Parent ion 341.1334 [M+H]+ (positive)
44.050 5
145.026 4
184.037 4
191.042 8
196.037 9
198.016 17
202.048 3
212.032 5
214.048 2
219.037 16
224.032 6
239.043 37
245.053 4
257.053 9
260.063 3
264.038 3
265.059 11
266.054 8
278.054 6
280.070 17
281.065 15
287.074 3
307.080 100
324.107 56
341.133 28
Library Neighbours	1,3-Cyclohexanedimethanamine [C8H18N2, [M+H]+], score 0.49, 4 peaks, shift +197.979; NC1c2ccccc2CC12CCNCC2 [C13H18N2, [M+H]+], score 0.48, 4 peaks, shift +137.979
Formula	C14H15F3N6O
Neutral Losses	H3N (ammonia) to 324.107
Rdbe	9
Smiles	NCCNc1ncc(C(N)=O)c(Nc2cccc(C(F)(F)F)c2)n1
Name	Syk Inhibitor II
Instrument	Orbitrap ID-X, MSn scans merged into one pseudo-MS2
Collision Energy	stepped or merged NCE 20/30/40/60
